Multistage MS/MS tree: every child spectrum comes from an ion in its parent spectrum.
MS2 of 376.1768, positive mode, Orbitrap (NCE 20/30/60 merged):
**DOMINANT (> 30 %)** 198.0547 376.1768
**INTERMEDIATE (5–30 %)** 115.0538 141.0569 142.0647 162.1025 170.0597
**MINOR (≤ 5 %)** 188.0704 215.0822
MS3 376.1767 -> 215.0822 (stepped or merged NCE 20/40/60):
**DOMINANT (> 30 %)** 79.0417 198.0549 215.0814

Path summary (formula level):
C21H22N5O2+ -(C9H11N3)-> C12H11N2O2+
Which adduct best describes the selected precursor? [M+H]+. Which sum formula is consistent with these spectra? C21H21N5O2. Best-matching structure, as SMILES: Nc1nccc(C2CCCN(C(=O)c3ccc(Oc4cccnc4)cc3)C2)n1.
